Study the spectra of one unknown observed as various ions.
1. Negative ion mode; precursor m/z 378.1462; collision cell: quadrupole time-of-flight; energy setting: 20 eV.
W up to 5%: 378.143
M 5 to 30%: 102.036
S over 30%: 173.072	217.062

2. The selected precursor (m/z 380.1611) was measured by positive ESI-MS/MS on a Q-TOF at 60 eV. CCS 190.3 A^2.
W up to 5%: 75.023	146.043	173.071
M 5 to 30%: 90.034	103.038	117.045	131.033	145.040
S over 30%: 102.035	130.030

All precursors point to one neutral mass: 379.1535 from 378.1462 as [M-H]-, 379.1538 from 380.1611 as [M+H]+.
Q: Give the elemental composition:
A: C21H21N3O4
Q: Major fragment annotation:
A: from the [M-H]- precursor, 217.062 C11H9N2O3-; 173.072 C10H9N2O-; 102.036 C7H4N-
Q: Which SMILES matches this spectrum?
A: CCc1ccccc1NC(=O)COC(=O)c1nn(CC)c(=O)c2ccccc12
Q: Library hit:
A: [(2-ethylphenyl)carbamoyl]methyl 3-ethyl-4-oxo-3,4-dihydrophthalazine-1-carboxylate
